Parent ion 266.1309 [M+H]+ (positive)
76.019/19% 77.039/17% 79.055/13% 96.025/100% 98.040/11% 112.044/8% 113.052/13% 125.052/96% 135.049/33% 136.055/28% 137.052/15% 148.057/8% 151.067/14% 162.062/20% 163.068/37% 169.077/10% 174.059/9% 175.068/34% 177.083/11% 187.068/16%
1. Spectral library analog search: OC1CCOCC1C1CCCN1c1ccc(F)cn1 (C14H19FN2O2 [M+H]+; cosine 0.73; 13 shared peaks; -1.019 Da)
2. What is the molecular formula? C13H16FN3O2
3. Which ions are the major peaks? 187.068 C11H8FN2+; 175.068 C10H8FN2+; 163.068 C9H8FN2+; 136.055 C8H7FN+; 135.049 C8H6FN+; 125.052 C6H6FN2+; 96.025 C5H3FN+; 77.039 C6H5+
4. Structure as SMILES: NC(=O)C12CCOCC1CN(c1ncccc1F)C2
5. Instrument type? Bruker timsTOF Pro 2
6. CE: 60 eV
